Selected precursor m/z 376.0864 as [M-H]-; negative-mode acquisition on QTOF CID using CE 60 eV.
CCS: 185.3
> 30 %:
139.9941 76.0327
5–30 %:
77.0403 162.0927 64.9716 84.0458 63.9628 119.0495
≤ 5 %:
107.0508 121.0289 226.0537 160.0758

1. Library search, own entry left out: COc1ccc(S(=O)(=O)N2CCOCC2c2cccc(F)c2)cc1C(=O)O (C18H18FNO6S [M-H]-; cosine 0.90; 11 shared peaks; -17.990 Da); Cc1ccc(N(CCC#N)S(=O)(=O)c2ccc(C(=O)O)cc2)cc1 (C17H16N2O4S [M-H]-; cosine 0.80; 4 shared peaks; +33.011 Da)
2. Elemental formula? C18H19NO6S
3. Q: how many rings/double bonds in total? 10
4. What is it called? 2-methoxy-5-[(3-phenylmorpholin-4-yl)sulfonyl]benzoic acid
5. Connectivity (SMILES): COc1ccc(S(=O)(=O)N2CCOCC2c2ccccc2)cc1C(=O)O
